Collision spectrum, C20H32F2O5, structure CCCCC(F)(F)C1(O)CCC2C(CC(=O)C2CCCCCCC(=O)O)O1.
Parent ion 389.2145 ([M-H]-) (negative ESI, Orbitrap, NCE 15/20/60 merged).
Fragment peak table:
MZ, rel. int. [%], ion
83.050, 7, C5H7O-
109.065, 11, C7H9O-
113.097, 7, C7H13O-
163.113, 9, C11H15O-
209.118, 20, C12H17O3-
221.118, 7, C13H17O3-
287.200, 23, 
313.179, 7, C20H25O3-
331.190, 82, C20H27O4-
351.196, 57, C20H28FO4-
371.202, 100, C20H29F2O4-
389.213, 47, C20H31F2O5-
